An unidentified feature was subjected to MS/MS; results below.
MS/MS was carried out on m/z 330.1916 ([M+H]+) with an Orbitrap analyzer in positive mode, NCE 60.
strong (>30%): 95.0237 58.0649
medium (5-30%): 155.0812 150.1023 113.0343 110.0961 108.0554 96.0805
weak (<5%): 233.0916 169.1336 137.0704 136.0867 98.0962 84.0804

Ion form [M+H]+; neutral M computed as 330.1916 - 1.0073 = 329.1843.
14 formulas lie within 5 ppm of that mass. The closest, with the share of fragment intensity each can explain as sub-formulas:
C12H24ClN9 0.0 ppm, 68%
C17H23N5O2 -2.6 ppm, 99%
C15H22F3N5 +4.8 ppm, 68%
m/z 169.1336 fits C9H17N2O+ from C17H23N5O2 but has no sub-formula in C12H24ClN9.
Highest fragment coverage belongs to C17H23N5O2, which deviates by -2.6 ppm and has RDBE 9.
Assigned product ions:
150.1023 C8H12N3+, loss of C9H12N2O2
108.0554 C5H6N3+, loss of C12H18N2O2
96.0805 C6H10N+, loss of C11H14N4O2
95.0237 C4H3N2O+, loss of C13H21N3O
58.0649 C3H8N+, loss of C14H16N4O2
On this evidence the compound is N-[(1-{[5-(5-methylpyridin-3-yl)-1,2,4-oxadiazol-3-yl]methyl}piperidin-3-yl)methyl]acetamide (C17H23N5O2), SMILES CC(=O)NCC1CCCN(Cc2noc(-c3cncc(C)c3)n2)C1.
